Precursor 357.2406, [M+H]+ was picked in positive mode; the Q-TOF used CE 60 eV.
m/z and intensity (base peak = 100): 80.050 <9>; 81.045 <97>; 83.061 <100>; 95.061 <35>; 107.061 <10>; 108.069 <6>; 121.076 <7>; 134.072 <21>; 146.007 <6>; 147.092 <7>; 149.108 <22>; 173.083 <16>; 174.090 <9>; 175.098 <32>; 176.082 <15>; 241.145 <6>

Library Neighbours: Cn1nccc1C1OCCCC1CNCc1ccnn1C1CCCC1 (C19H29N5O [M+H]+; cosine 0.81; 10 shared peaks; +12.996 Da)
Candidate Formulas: C19H28N6O (+2.4 ppm), C18H33ClN4O (-2.7 ppm), C21H34F2S (-4.5 ppm), C16H32N6OS (-7.0 ppm), C19H33FN2OS (+10.0 ppm); 26 CHNOPSFCl formulas within 10 ppm
Formula: C19H28N6O
Fragments: 175.098 C9H11N4+, 149.108 C9H13N2+, 95.061 C5H7N2+, 83.061 C4H7N2+, 81.045 C4H5N2+
Smiles: CN1C(=O)CCC(NCc2ccnn2C2CCCC2)C1c1nccn1C
